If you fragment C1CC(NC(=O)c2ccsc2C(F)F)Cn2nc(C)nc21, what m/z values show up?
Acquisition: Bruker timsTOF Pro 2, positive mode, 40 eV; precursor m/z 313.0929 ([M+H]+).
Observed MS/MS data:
strong (>30%): 134.0723 136.0880 160.9877 [C6H3F2OS+]
medium (5-30%): 132.9929 [C5H3F2S+] 138.0019 [C6H4NOS+] 164.0176 [C8H6NOS+] 190.0337 [C10H8NOS+] 273.0813 [C13H13N4OS+]
weak (<5%): 95.0612 154.0985 162.0382
CCS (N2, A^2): 165.9
